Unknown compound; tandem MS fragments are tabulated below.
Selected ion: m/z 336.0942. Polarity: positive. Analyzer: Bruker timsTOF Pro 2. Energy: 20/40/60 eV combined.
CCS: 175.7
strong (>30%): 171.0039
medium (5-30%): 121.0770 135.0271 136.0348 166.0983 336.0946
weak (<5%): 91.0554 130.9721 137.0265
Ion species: [M+H]+
Determine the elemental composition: C16H18ClN3OS
Elucidated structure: O=C(NC1CCCc2sc(Cl)cc21)C1CCc2[nH]ncc2C1
